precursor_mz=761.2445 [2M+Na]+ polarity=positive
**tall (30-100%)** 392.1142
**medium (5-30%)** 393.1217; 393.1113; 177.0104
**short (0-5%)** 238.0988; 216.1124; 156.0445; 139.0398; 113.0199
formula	C18H19N5O2S
groups	methoxy; thioether; benzene ring; pyrimidine
smiles	C=CCn1c(SCc2nc(C)cc(O)n2)nnc1-c1ccccc1OC
instrument	Bruker timsTOF Pro 2
collision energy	stepped 20/40/60 eV
ccs	265.6
